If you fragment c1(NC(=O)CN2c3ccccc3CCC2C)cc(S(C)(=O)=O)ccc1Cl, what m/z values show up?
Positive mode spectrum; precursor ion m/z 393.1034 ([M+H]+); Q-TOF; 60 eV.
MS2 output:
ions = [(91.055, 48, "C7H7+"), (106.066, 5, "C7H8N+"), (117.058, 17, "C8H7N+"), (118.066, 100, "C8H8N+"), (130.066, 57, "C9H8N+"), (132.081, 72, "C9H10N+"), (144.081, 17, "C10H10N+"), (145.089, 32, "C10H11N+"), (158.096, 3, "C11H12N+"), (160.113, 61, "C11H14N+")]
Ion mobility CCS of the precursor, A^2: 191.0
